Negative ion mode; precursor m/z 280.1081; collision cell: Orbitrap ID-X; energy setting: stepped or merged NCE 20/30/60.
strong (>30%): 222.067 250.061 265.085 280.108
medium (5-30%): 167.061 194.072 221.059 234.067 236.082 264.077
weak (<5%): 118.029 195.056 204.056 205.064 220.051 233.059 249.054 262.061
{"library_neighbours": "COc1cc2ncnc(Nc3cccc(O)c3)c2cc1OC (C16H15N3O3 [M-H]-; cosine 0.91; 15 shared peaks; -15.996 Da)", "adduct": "[M-H]-", "neutral_mass": "281.1164", "candidate_formulas": "C13H19ClF3N (-1.5 ppm), C9H12FN9O (+1.8 ppm), C16H15N3O2 (-3.7 ppm), C9H20N3O5P (+4.7 ppm); 13 CHNOPSFCl formulas within 5 ppm", "formula": "C16H15N3O2", "fragments": "265.085 C15H11N3O2-; 250.061 C14H8N3O2-; 222.067 C13H8N3O-", "name": "6,7-dimethoxy-N-phenylquinazolin-4-amine", "smiles": "COc1cc2ncnc(Nc3ccccc3)c2cc1OC"}
